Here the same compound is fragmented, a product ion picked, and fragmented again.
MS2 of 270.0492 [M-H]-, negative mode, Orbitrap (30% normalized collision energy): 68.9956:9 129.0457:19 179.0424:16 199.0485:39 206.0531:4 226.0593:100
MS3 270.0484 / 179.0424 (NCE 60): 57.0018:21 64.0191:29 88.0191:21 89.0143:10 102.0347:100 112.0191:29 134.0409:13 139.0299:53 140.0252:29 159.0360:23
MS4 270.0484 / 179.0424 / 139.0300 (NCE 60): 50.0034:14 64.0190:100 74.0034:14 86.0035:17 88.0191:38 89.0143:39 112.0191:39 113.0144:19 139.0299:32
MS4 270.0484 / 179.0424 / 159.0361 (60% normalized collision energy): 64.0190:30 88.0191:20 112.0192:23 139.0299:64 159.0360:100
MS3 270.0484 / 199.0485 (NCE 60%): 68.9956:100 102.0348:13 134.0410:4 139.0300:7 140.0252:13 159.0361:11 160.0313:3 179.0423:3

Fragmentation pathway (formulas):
C11H7F3N3O2-, minus C2H2FNO2 gives C9H5F2N2-, minus F2H2 gives C9H3N2-
C11H7F3N3O2-, minus C2H2FNO2 gives C9H5F2N2-, minus FH gives C9H4FN2-
C11H7F3N3O2-, minus C2HNO2 gives C9H6F3N2-
Which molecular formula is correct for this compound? C11H8F3N3O2. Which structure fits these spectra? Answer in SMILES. n1c(C(F)(F)F)nc2ccccc2c1NCC(=O)O. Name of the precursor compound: 2-{[2-(trifluoromethyl)quinazolin-4-yl]amino}acetic acid.
